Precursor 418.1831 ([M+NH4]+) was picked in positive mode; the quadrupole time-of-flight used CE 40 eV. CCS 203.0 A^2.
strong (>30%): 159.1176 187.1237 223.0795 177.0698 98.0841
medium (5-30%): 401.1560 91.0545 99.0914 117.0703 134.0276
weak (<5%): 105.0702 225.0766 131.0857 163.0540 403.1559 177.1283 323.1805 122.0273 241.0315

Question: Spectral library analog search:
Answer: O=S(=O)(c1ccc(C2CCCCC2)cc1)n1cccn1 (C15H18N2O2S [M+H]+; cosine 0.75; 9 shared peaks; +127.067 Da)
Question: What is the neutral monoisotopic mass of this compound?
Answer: 400.1490
Question: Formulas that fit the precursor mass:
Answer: C18H28N2O4S2 (+0.6 ppm), C17H26FN4O2PS (-1.3 ppm), C18H26ClFN4OS (-1.8 ppm), C12H26FN6O4PS (+8.7 ppm); 144 CHNOPSFCl formulas within 10 ppm
Question: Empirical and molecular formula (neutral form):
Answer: C18H28N2O4S2
Question: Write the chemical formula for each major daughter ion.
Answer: 223.0795 C12H15O2S+; 159.1176 C12H15+; 98.0841 C5H10N2+
Question: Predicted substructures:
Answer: sulfonamide; benzene ring
Question: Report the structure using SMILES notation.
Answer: CS(=O)(=O)N1CCCN(S(=O)(=O)c2ccc(C3CCCCC3)cc2)CC1
